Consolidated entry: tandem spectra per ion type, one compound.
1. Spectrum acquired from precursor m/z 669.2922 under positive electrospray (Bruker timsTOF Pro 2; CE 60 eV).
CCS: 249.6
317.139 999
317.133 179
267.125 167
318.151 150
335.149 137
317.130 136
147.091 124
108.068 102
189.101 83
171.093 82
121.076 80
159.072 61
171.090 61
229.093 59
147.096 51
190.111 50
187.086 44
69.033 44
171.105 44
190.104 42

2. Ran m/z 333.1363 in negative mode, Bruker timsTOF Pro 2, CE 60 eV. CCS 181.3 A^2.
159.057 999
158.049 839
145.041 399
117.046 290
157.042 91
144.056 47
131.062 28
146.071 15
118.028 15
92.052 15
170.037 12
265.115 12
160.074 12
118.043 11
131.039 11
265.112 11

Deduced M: 334.1425 from 669.2922 as [2M+H]+, 334.1436 from 333.1363 as [M-H]-.
formula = C19H18N4O2
fragments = from the [2M+H]+ precursor, 335.149 C19H19N4O2+, 317.139 C19H17N4O+, 267.125 C15H15N4O+, 147.091 C9H11N2+, 108.068 C6H8N2+
smiles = CC1CC(=O)Nc2ccccc2N1Cc1nc2ccccc2c(=O)[nH]1
